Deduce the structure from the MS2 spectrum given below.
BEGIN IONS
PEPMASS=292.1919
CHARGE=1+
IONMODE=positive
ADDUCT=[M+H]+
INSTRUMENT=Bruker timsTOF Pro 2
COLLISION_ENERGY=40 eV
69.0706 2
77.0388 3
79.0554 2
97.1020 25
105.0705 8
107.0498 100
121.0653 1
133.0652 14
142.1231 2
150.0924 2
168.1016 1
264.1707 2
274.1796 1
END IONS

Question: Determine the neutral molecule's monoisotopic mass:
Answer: 291.1834
Question: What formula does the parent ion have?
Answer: C17H26NO3+
Question: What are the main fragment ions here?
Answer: 133.0652 C9H9O+; 107.0498 C7H7O+; 105.0705 C8H9+; 97.1020 C7H13+; 77.0388 C6H5+
Question: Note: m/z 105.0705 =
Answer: C8H9+
Question: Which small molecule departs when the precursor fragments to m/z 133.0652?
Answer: C8H17NO2
Question: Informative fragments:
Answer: 107.0498 = hydroxybenzyl, 77.0388 = phenyl
Question: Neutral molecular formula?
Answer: C17H25NO3
Question: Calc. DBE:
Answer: 6
Question: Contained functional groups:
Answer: amide, phenol, alcohol, benzene ring
Question: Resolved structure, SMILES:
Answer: O=C(NC(CO)Cc1ccc(O)cc1)C1CCCCCC1
